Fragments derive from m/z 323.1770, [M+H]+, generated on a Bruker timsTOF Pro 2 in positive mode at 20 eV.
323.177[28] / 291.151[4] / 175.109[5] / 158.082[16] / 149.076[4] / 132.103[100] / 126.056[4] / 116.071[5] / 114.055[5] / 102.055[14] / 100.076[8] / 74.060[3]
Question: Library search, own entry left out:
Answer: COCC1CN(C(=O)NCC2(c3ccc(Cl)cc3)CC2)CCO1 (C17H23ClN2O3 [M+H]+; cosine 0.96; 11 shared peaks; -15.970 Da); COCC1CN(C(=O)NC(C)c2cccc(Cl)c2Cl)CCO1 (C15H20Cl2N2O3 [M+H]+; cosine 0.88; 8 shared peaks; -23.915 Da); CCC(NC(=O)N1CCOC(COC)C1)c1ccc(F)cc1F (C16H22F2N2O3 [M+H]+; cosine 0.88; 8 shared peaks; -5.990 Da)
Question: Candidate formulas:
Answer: C17H23FN2O3 (+1.4 ppm), C13H22N8S (+2.8 ppm), C12H24ClFN6O (+4.1 ppm), C17H26N2O2S (-5.5 ppm), C15H22F4N2O (+9.0 ppm); 28 CHNOPSFCl formulas within 10 ppm
Question: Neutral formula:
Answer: C17H23FN2O3
Question: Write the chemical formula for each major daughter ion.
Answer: 175.109 C7H15N2O3+; 158.082 C7H12NO3+; 149.076 C10H10F+; 132.103 C6H14NO2+; 116.071 C5H10NO2+; 114.055 C5H8NO2+; 102.055 C4H8NO2+; 100.076 C5H10NO+
Question: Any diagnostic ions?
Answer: 100.076 = methylene-morpholinium
Question: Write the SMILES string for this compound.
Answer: COCC1CN(C(=O)NCC2(c3ccccc3F)CC2)CCO1
